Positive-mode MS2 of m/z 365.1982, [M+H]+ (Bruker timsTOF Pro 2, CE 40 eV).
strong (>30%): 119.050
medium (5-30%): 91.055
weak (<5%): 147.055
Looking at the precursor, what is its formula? C21H25N4O2+. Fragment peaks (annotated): 119.050 C8H7O+, 91.055 C7H7+. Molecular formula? C21H24N4O2. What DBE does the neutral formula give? 12. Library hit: 2-cyclopropyl-N-[1-(4-methylbenzoyl)piperidin-4-yl]pyrimidine-5-carboxamide. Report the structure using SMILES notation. Cc1ccc(C(=O)N2CCC(NC(=O)c3cnc(C4CC4)nc3)CC2)cc1.
